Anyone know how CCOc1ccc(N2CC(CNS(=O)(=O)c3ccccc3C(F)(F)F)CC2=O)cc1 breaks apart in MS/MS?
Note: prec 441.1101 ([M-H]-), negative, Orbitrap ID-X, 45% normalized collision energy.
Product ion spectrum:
**> 30 %** 64.970 [HO2S-]; 120.045 [C7H6NO-]; 141.001; 160.037; 223.999
**5–30 %** 63.962 [O2S-]; 68.995 [CF3-]; 82.029 [C4H4NO-]; 134.024 [C7H4NO2-]; 134.041; 145.026 [C7H4F3-]; 175.063 [C10H9NO2-]; 188.051; 203.082 [C11H11N2O2-]; 208.988; 441.110 [C20H20F3N2O4S-]
